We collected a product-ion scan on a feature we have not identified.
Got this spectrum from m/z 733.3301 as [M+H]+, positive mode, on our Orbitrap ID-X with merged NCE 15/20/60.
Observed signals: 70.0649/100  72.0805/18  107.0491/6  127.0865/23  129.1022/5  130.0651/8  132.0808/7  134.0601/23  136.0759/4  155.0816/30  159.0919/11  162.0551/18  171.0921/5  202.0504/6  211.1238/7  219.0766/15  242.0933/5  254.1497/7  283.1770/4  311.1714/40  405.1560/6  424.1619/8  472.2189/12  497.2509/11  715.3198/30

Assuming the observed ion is [M+H]+, M is 733.3301 - 1.0073 = 732.3228 Da.
Entry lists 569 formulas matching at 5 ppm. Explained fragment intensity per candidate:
C31H51Cl2FN10O3S +0.1 ppm, 98%
C37H43ClF2N10O2 +0.2 ppm, 100%
C28H45F5N8O9 -0.2 ppm, 100%
C36H52N4O8S2 +0.2 ppm, 100%
C36H44N8O9 -0.4 ppm, 100%
Fragment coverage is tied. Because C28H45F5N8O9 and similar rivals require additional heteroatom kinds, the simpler C36H44N8O9 is chosen (-0.4 ppm; RDBE 19).
Here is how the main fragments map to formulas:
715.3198 C36H43N8O8+, loss of water (H2O)
159.0919 C10H11N2+, loss of C26H34N6O9; tryptophan immonium
130.0651 C9H8N+, loss of C27H37N7O9; indolylmethyl (quinolinium)
72.0805 C4H10N+, loss of C32H35N7O9; valine immonium
70.0649 C4H8N+, loss of C32H37N7O9; pyrrolinium (proline/pyrrolidine immonium)
Substructures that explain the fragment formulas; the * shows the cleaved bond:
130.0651 *Cc1c[nH]c2ccccc12
ID: CC(C)C1NC(=O)CNC(=O)C2CCCN2C(=O)C(Cc2c[nH]c3ccccc23)NC(=O)CNC(=O)C(C(O)c2ccc(O)cc2)NC(=O)CNC1=O  FORMULA: C36H44N8O9
Other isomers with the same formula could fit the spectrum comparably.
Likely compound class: Carboxylic acids and derivatives / Amino acids, peptides, and analogues
Reference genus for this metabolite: Aspergillus
